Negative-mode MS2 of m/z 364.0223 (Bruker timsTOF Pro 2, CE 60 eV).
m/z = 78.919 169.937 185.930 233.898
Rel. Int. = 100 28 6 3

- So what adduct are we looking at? [M-H]-
- Candidate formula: C13H20BrNO4S
- Predicted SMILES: CCCOc1cc(S(=O)(=O)NC(CC)CO)ccc1Br
